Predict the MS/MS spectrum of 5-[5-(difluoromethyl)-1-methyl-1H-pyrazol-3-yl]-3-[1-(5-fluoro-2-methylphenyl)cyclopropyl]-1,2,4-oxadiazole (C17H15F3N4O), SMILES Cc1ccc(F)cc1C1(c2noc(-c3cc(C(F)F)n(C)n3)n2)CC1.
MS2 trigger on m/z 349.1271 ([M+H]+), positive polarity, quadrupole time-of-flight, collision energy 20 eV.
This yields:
109.045	2
149.077	16	C10H10F+
159.037	100
174.072	2
192.082	6
331.117	3	C17H14F3N4+
349.128	18	C17H16F3N4O+
